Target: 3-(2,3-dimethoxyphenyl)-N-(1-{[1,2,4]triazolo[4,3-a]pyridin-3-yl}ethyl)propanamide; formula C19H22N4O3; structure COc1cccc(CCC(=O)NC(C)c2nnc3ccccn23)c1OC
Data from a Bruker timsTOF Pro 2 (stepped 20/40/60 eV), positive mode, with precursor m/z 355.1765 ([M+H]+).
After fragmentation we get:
146.072 = 100%; 120.056 = 94%; 163.099 = 62%; 355.177 = 52%; 93.045 = 31%; 136.052 = 20%; 151.076 = 9%; 165.092 = 5%; 135.045 = 4%; 150.068 = 4%; 91.055 = 4%; 78.034 = 2%
Collision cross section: 172.5
